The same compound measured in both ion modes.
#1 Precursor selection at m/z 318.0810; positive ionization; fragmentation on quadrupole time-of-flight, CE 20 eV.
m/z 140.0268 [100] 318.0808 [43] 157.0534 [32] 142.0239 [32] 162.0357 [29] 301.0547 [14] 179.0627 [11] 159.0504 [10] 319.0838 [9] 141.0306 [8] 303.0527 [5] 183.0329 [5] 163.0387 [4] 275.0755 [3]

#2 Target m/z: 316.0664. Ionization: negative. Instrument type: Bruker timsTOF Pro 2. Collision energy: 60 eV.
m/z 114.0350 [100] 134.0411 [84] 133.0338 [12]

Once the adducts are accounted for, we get 317.0737 from 318.0810 as [M+H]+, 317.0737 from 316.0664 as [M-H]-.
1. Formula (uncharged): C16H13ClFN3O
2. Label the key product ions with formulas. from the [M-H]- precursor, 134.0411 C8H5FN-, 133.0338 C8H4FN-, 114.0350 C8H4N-
3. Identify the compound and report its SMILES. CC(NC(=O)c1cc2c(F)cccc2[nH]1)c1ccc(Cl)cn1
